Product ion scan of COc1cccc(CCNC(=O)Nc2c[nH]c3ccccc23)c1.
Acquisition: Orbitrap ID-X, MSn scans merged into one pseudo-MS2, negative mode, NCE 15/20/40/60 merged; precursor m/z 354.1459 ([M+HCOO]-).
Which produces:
strong (>30%): 131.061 308.140
medium (5-30%): 162.056 174.067
weak (<5%): 41.998 44.998 119.050
